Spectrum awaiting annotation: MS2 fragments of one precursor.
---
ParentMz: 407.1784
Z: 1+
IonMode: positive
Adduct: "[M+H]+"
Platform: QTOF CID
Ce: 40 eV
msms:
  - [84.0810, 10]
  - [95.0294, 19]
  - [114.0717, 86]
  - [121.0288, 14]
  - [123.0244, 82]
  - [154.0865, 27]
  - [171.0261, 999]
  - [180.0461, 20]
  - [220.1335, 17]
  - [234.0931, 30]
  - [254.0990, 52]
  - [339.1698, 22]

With [M+H]+ as the ion type, we get M = 407.1784 - 1.0073 = 406.1711.
Taking C21H24F2N2O4 from the 141 candidates at 10 ppm (+1.7 ppm error, RDBE 10).
With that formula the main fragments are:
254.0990 C13H14F2NO2+, loss of C8H11NO2
171.0261 C8H5F2O2+, loss of C13H20N2O2
123.0244 C7H4FO+, loss of C14H21FN2O3
What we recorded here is 1-[2-(difluoromethoxy)benzoyl]-N-(3,5-dimethoxyphenyl)piperidin-3-amine, with formula C21H24F2N2O4 and SMILES COc1cc(NC2CCCN(C(=O)c3ccccc3OC(F)F)C2)cc(OC)c1.
Stereo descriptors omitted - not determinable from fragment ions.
